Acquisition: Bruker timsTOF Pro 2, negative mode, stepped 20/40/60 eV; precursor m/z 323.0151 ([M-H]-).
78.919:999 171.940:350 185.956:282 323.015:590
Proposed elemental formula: C12H13BrN4O2
Which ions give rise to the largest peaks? 185.956 C6H5BrNO-; 171.940 C5H3BrNO-; 78.919 Br-
Which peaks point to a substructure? 78.919 = bromide
What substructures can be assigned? amide, pyridine, pyrazole, aryl bromide
Structure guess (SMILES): Cc1cc(NC(=O)Cn2cc(Br)ccc2=O)n(C)n1
